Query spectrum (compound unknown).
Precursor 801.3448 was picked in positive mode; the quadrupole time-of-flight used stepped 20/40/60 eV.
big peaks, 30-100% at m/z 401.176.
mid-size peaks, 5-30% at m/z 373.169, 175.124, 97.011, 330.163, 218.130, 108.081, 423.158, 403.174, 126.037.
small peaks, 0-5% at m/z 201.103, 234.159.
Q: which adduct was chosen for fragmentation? [2M+H]+
Elemental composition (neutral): C19H24N6O2S
SMILES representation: CC(=O)N(Cc1ccsc1)C1CC12CCN(C(=O)C1(n3cnnn3)CC1)CC2
